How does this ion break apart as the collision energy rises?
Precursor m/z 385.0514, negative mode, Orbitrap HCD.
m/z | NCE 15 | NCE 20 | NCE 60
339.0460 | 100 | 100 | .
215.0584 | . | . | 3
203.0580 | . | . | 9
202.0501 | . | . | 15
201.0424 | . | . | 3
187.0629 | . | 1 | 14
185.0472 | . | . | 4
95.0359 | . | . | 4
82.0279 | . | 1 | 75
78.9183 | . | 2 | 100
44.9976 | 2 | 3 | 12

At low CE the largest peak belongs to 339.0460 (C13H16BrN4O2-); by high CE, 78.9183 (Br-) is largest.
adduct	[M+HCOO]-
fragments	339.0460 C13H16BrN4O2-, 82.0279 C2H2N4-, 78.9183 Br-
formula	C13H17BrN4O2
smiles	CCOc1cc(CNc2ncn[nH]2)cc(Br)c1OCC
